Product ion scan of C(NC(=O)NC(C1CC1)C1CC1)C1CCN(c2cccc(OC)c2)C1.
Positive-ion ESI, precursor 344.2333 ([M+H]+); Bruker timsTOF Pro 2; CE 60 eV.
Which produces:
<pre>
> 67.055 76 C5H7+
> 77.039 46 C6H5+
> 134.061 45 C8H8NO+
> 136.076 100 C8H10NO+
> 162.092 36 C10H12NO+
> 175.100 35 C11H13NO+
> 188.108 61 C12H14NO+
> 190.121 51
</pre>
Collision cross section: 187.5
